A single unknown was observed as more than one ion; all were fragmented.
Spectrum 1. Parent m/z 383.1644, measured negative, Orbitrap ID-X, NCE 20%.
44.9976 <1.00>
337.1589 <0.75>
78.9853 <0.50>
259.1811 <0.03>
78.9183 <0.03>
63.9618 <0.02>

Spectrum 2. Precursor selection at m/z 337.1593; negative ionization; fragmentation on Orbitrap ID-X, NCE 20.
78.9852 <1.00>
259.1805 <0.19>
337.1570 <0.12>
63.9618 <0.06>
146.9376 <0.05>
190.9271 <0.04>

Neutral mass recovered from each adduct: 338.1662 from 383.1644 as [M+HCOO]-; 338.1666 from 337.1593 as [M-H]-.
{"formula": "C17H26N2O3S", "fragments": "from the [M+HCOO]- precursor, 337.1589 C17H25N2O3S-, 259.1811 C16H23N2O-, 78.9853 CH3O2S-", "smiles": "CC(NC(=O)CN(C1CCCCC1)S(C)(=O)=O)c1ccccc1"}
